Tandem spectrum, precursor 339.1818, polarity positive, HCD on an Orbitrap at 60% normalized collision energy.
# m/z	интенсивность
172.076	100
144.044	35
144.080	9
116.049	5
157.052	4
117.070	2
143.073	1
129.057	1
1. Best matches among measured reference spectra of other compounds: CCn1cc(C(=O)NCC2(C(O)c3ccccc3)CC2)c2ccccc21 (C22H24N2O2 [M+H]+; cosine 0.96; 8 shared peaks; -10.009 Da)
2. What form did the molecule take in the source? [M+H]+
3. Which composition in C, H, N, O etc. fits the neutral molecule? C19H22N4O2
4. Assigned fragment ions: 172.076 C11H10NO+; 144.080 C10H10N+; 144.044 C9H6NO+; 116.049 C8H6N+
5. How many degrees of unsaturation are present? 11
6. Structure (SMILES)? CCn1cc(C(=O)N2CCCC(c3nc(C)no3)C2)c2ccccc21
